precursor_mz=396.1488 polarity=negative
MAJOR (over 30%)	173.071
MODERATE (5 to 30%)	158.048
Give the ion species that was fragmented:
[M+Cl]-
Neutral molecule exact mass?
361.1790
Top-ranked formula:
C22H23N3O2
Propose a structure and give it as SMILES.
Cn1c(=O)ccc2ccc(NC(=O)NC3(C)CCCc4ccccc43)cc21
Instrument:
Orbitrap ID-X
Which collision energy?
NCE 60%
